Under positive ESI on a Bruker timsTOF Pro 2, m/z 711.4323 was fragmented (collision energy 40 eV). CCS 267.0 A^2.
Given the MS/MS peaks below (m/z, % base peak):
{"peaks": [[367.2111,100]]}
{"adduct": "[2M+Na]+", "neutral_mass": "344.2212", "formula": "C19H28N4O2", "precursor_ion": "C38H56N8NaO4+", "fragments": "367.2111 C19H28N4NaO2+"}
